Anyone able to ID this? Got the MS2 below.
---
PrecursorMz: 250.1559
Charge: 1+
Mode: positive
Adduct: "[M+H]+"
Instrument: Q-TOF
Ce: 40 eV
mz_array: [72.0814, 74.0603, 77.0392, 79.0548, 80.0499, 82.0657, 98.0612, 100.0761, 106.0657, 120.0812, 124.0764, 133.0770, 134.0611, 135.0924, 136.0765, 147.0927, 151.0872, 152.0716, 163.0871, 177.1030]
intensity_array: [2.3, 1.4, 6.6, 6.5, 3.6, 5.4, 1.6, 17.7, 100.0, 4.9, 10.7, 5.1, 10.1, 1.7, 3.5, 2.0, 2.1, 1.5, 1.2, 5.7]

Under [M+H]+, neutral M equals 250.1559 - 1.0073 = 249.1486 Da.
Filtering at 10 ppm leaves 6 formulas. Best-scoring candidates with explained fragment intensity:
C10H20FN3O3 -1.0 ppm, 15%
C11H24NO3P -3.0 ppm, 15%
C13H19N3O2 +3.6 ppm, 100%
C8H20ClN7 +7.0 ppm, 15%
Second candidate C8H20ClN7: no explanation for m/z 98.0612. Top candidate C13H19N3O2: C5H8NO+.
Final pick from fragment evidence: C13H19N3O2, at +3.6 ppm, RDBE 6.
Fragment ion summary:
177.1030 C10H13N2O+, loss of C3H7NO
134.0611 C8H8NO+, loss of C5H12N2O
133.0770 C8H9N2+, loss of C5H11NO2
106.0657 C7H8N+, loss of C6H12N2O2
100.0761 C5H10NO+, loss of C8H10N2O
82.0657 C5H8N+, loss of C8H12N2O2
77.0392 C6H5+, loss of C7H15N3O2
Each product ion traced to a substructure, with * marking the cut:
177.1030 *C(*)CNC(=O)c1cc(CC)ccn1
134.0611 *C(=O)c1cc(CC)ccn1
106.0657 *c1cc(CC)ccn1
100.0761 *CC1CNCCO1
The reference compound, CCc1ccnc(C(=O)NCC2CNCCO2)c1, has the formula C13H19N3O2.
